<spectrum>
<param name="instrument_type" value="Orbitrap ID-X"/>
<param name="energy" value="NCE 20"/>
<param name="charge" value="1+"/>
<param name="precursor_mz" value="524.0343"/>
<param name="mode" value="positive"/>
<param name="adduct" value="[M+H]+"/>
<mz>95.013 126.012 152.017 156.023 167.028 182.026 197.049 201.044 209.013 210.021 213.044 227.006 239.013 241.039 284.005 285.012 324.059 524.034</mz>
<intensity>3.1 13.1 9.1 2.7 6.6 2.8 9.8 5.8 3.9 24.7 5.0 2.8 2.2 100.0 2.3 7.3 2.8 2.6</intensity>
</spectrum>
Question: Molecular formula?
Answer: C19H17N5O7S3
Question: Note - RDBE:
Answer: 14
Question: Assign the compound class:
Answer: Lactams / Beta lactams
Question: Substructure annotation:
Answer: carboxylic acid; amide; lactam; thioether; furan; thiazole
Question: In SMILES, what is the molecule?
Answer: CON=C(C(=O)NC1C(=O)N2C(C(=O)O)=C(CSC(=O)c3ccco3)CSC12)c1csc(N)n1
Question: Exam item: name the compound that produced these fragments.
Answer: Ceftiofur
